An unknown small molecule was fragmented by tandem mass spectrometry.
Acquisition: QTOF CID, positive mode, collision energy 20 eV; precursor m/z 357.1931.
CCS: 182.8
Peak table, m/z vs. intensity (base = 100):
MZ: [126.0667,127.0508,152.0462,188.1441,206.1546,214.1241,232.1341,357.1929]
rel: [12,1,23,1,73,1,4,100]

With [M+H]+ as the ion type, we get M = 357.1931 - 1.0073 = 356.1858.
The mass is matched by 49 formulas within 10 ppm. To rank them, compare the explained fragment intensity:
C16H25FN4O4 -0.4 ppm, 100%
C19H24N4O3 +2.8 ppm, 100%
C13H25N8O2P +5.7 ppm, 100%
Tied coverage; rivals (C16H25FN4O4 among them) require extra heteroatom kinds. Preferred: C19H24N4O3, +2.8 ppm, RDBE 10.
The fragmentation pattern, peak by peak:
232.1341 C14H18NO2+, loss of C5H7N3O
206.1546 C13H20NO+, loss of C6H5N3O2
152.0462 C6H6N3O2+, loss of C13H19NO
126.0667 C5H8N3O+, loss of C14H17NO2
Portions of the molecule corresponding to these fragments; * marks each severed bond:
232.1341 *C(=O)N1CCCC(CO)(Cc2ccccc2)C1
206.1546 *N1CCCC(CO)(Cc2ccccc2)C1
152.0462 *C(=O)Nc1ccnc(OC)n1
126.0667 *Nc1ccnc(OC)n1
Compound: 3-benzyl-3-(hydroxymethyl)-N-(2-methoxypyrimidin-4-yl)piperidine-1-carboxamide. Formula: C19H24N4O3. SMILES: COc1nccc(NC(=O)N2CCCC(CO)(Cc3ccccc3)C2)n1.
